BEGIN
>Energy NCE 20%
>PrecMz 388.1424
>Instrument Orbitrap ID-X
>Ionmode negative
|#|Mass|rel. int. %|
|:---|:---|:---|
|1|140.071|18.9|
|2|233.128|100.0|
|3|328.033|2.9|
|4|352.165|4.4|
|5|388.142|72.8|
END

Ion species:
[M+Cl]-
Based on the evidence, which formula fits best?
C20H23N3O3
Annotate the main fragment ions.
352.165 C20H22N3O3-; 233.128 C13H17N2O2-; 140.071 C7H10NO2-
SMILES:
O=C(Nc1ccccc1)NC1CCCC(OC(=O)Nc2ccccc2)C1
